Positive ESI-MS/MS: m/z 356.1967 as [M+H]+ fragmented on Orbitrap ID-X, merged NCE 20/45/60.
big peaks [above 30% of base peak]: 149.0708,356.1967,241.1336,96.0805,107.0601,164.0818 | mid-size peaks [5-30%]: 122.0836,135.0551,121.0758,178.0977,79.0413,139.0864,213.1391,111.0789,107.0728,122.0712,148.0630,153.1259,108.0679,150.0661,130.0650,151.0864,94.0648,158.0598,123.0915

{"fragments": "241.1336 C15H17N2O+; 164.0818 C8H10N3O+; 149.0708 C8H9N2O+; 107.0601 C6H7N2+; 96.0805 C6H10N+", "formula": "C20H25N3O3", "rdbe": "10", "groups": "amide, methoxy, aniline nitrogen, benzene ring, pyridine", "smiles": "COCC1(CNC(=O)c2cnccc2N(C)C)OCCc2ccccc21"}
